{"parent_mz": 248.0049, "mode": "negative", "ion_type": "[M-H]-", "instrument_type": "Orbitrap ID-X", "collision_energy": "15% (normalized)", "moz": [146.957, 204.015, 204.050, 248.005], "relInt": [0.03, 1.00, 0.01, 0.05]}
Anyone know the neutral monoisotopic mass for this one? 249.0129. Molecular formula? C8H11NO4S2. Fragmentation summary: 204.015 C7H10NO2S2-, 146.957 C4H3O2S2-. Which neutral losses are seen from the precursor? CO2 (carbon dioxide) to 204.015. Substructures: carboxylic acid, sulfonamide, thiophene. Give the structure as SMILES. CCN(C)S(=O)(=O)c1csc(C(=O)O)c1.
